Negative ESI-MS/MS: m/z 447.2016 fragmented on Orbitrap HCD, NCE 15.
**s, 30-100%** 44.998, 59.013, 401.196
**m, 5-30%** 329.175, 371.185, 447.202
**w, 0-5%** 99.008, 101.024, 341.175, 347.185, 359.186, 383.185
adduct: [M+HCOO]-
neutral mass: 402.2042
precursor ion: C24H31O8-
fragments: 401.196 C23H29O6-, 371.185 C22H27O5-, 329.175 C20H25O4-, 59.013 C2H3O2-, 44.998 CHO2-
neutral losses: CH2O2 (formic acid from the adduct) to 401.196
diagnostic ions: 59.013 = acetate or sugar cross-ring ion
formula: C23H30O6
rdbe: 9
class: Lipids and lipid-like molecules > Steroids and steroid derivatives > Pregnane steroids
np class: Terpenoids; Steroids
groups: ester, ketone, alcohol, steroid-type tetracycle
smiles: CC(=O)OCC(=O)C1(O)CCC2C3CCC4=CC(=O)C=CC4(C)C3C(O)CC21C
name: prednisolone acetate
